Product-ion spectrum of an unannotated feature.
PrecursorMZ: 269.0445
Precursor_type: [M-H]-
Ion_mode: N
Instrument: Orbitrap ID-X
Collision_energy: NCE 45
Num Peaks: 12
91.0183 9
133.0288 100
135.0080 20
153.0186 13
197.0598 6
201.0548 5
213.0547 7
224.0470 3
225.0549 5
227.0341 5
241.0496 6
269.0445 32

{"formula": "C15H10O5", "smiles": "C1(=Cc2ccc(O)c(O)c2)Oc2cc(O)ccc2C1=O", "name": "Sulfuretin", "reported_from": "Toxicodendron vernicifluum, Dalbergia odorifera and others"}
